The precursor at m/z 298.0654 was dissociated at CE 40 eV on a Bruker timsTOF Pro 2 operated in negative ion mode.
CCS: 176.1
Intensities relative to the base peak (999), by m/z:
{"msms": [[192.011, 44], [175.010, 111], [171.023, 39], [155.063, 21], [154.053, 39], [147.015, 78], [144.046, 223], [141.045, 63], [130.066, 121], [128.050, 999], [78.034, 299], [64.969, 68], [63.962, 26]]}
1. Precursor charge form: [M-H]-
2. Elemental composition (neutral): C15H13N3O2S
3. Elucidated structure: O=S(=O)(NCc1cccnc1)c1cccc2cnccc12
